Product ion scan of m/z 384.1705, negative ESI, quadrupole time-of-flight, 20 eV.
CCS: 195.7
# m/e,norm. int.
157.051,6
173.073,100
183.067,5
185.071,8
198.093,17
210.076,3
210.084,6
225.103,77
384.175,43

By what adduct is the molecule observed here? [M-H]-
What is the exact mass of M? 385.1790
Provide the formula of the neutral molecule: C24H23N3O2
Assign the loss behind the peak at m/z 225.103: C10H9NO
Proposed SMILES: COc1ccc2[nH]cc(C3=CCN(Cc4cc5ccccc5[nH]c4=O)CC3)c2c1
